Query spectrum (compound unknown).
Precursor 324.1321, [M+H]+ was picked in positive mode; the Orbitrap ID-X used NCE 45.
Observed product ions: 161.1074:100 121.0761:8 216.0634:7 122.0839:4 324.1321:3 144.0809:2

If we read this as [M+H]+, the neutral should be 324.1321 - 1.0073 = 323.1248 Da.
Accurate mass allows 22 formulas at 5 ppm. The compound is C16H16F3N3O (+0.9 ppm, 9 rings plus double bonds).
Candidate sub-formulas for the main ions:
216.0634 C10H9F3NO+, loss of C6H8N2
161.1074 C10H13N2+, loss of C6H4F3NO
122.0839 C7H10N2+, loss of C9H7F3NO
121.0761 C7H9N2+, loss of C9H8F3NO
Cleaved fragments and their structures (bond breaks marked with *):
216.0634 *CCC(C*)Oc1ccc(C(F)(F)F)cn1
161.1074 *C1CCN(c2ccnc(C)c2)C1
The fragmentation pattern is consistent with Cc1cc(N2CCC(Oc3ccc(C(F)(F)F)cn3)C2)ccn1, formula C16H16F3N3O.
